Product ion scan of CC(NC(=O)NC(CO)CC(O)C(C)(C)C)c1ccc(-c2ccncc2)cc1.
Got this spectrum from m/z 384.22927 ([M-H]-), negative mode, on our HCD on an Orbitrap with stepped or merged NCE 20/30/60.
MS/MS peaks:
over 30%	142.12311; 160.13361; 186.11279; 223.08700; 384.22848
5 to 30%	41.99806; 56.05005; 58.02931; 140.10773; 154.06575; 280.14392
up to 5%	72.04521
